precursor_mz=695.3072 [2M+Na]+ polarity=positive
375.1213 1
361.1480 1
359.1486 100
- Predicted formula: C19H20N4O2
- For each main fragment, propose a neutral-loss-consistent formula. 359.1486 C19H20N4NaO2+
- Which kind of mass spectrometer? Bruker timsTOF Pro 2
- Which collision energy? 40 eV
- Collision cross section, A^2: 257.2
